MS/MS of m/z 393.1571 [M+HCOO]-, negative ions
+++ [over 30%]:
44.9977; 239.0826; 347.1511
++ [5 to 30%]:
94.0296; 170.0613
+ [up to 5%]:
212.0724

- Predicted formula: C20H20N4O2
- Loss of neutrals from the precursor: CH2O2 (formic acid from the adduct) to 347.1511
- Compound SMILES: O=C(NC1CC(Cn2cccn2)C1)c1ccc(Oc2cccnc2)cc1
- Instrument: Orbitrap ID-X, MSn scans merged into one pseudo-MS2
- Energy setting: merged NCE 15/20/40/60
